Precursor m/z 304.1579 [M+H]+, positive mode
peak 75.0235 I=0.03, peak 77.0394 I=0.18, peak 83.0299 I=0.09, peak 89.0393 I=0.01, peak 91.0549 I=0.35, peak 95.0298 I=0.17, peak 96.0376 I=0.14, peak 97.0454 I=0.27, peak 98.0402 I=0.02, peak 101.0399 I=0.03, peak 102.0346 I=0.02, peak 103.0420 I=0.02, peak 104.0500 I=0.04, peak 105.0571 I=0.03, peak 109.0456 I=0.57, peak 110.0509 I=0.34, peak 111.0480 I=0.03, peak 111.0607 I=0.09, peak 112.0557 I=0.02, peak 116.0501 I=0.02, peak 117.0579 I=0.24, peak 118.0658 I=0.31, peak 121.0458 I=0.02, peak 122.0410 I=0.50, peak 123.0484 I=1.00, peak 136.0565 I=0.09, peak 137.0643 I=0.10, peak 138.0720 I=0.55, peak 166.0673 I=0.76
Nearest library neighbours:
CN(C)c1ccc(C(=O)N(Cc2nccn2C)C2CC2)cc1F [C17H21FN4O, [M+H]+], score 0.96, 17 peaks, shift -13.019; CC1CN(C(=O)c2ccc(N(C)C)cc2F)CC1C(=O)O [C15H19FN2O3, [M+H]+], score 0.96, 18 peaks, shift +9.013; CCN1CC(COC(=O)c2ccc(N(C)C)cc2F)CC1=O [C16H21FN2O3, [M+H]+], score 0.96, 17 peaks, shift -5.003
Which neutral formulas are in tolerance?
C17H22ClN3 (+1.3 ppm), C13H23FN3O2P (-1.9 ppm), C14H23ClFN3O (-2.5 ppm), C15H18FN5O (+3.6 ppm); 21 CHNOPSFCl formulas within 10 ppm
What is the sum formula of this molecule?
C15H18FN5O
What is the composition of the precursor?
C15H19FN5O+
Key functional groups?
amide, aniline nitrogen, benzene ring, aryl fluoride
What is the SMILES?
CN(C)c1ccc(C(=O)Nc2nnc(C3CC3)n2C)cc1F
Which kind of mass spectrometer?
Bruker timsTOF Pro 2
Energy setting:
60 eV
Collision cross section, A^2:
174.7
